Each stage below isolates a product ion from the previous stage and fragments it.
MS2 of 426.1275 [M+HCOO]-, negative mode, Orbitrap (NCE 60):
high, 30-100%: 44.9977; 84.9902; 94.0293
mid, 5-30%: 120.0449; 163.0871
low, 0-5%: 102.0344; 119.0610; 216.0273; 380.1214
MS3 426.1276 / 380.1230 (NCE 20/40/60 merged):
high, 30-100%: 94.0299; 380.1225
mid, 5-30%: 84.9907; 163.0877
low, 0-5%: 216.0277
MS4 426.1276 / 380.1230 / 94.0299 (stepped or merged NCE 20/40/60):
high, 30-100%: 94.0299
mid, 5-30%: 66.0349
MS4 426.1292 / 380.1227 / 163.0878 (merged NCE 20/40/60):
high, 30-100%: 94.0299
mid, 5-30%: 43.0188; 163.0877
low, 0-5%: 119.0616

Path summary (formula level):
C19H19F3N3O5-, minus CH2O2 gives C18H17F3N3O3-, minus C9H6F3NO2 gives C9H11N2O-
What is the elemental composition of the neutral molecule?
C18H18F3N3O3
Structure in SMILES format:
O=C(NCc1ccc(OC(F)(F)F)cc1)c1cncc(N2CCOCC2)c1
